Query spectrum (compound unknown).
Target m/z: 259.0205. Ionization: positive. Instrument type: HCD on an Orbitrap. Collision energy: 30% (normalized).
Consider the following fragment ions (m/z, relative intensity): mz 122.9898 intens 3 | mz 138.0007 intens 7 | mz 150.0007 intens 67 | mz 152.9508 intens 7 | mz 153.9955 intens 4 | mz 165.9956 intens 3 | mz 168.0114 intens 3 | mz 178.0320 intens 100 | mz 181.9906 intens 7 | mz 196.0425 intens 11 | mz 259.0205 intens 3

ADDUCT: [M+H]+
NEUTRAL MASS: 258.0133
PRECURSOR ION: C9H11N2O3S2+
FRAGMENTS: 178.0320 C9H8NOS+, 150.0007 C7H4NOS+
FORMULA: C9H10N2O3S2
RDBE: 6
CLASS: Organoheterocyclic compounds > Benzothiazoles
GROUPS: sulfonamide, benzene ring, thiazole
SMILES: CCOc1ccc2nc(S(N)(=O)=O)sc2c1
NAME: ethoxzolamide
